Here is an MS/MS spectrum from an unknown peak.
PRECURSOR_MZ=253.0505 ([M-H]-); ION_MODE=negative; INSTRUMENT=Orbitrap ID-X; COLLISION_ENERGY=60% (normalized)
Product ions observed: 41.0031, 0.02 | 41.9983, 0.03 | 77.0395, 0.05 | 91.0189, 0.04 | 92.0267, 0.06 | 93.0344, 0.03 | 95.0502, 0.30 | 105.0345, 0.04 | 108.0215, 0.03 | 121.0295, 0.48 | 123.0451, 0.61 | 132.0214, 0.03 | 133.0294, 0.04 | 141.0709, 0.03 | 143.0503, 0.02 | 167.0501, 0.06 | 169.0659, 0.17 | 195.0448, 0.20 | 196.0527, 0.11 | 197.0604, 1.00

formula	C15H10O4
groups	phenol, benzene ring
smiles	O=c1c(O)c(-c2ccc(O)cc2)oc2ccccc12
name	3,4'-DIHYDROXYFLAVONE
